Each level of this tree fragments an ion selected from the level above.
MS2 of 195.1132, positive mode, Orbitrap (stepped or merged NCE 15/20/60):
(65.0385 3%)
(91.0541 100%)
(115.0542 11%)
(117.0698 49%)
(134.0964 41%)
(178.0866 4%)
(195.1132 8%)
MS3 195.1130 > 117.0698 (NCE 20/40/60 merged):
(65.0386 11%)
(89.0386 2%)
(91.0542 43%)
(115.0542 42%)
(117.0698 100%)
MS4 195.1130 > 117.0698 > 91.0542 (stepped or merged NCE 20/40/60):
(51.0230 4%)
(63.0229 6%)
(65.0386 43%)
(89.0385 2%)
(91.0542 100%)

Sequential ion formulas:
C10H15N2O2+ -(CH6N2O2)-> C9H9+ -(C2H2)-> C7H7+
ADDUCT: [M+H]+
FORMULA: C10H14N2O2
SMILES: NC(=O)OCC(N)Cc1ccccc1
NAME: Solriamfetol
